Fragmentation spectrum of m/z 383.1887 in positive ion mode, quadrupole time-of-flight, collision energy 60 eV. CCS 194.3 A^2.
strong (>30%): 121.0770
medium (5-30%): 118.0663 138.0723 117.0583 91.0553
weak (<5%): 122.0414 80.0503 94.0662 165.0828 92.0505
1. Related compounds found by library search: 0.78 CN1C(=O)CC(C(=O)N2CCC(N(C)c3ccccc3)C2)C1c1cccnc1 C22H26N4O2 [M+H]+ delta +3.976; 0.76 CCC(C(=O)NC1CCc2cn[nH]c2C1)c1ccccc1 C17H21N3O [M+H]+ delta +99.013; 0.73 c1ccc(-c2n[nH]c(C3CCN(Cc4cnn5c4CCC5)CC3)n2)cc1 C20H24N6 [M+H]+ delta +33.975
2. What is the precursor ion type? [M+H]+
3. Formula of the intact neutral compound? C21H23FN4O2
4. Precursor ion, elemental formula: C21H24FN4O2+
5. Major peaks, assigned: 138.0723 C8H9FN+; 122.0414 C7H5FN+
6. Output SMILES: CN1C(=O)CC(C(=O)N2CCN(c3ccccc3F)CC2)C1c1cccnc1
